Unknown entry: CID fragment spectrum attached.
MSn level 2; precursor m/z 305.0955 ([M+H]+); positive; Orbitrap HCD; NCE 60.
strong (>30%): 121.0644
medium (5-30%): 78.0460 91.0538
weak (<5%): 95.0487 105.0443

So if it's [M+H]+, the molecule itself is 305.0955 - 1.0073 = 304.0882 Da.
Mass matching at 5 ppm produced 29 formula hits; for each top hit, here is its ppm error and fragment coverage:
C15H16N2O3S +0.2 ppm, 100%
C13H10F2N6O -0.6 ppm, 100%
C8H16N8OS2 -2.1 ppm, 100%
C12H14F2N2O5 +3.8 ppm, 100%
Fragment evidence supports C15H16N2O3S and C13H10F2N6O equally; accepted formula C15H16N2O3S at +0.2 ppm with RDBE 9.
The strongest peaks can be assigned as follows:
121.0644 C8H9O+, loss of C7H8N2O2S; methoxybenzyl
95.0487 C6H7O+, loss of C9H10N2O2S
91.0538 C7H7+, loss of C8H10N2O3S; benzyl/tropylium
78.0460 C6H6+, loss of C9H11N2O3S
Observed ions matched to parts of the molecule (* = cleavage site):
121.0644 *Cc1ccc(OC)cc1
95.0487 *Oc1ccc(*)cc1
91.0538 *Cc1ccc(*)cc1
78.0460 *c1ccc(*)cc1
The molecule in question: N'-(2-furylmethylene)-2-[(4-methoxybenzyl)sulfanyl]acetohydrazide (C15H16N2O3S), SMILES COc1ccc(CSCC(=O)NN=Cc2ccco2)cc1.
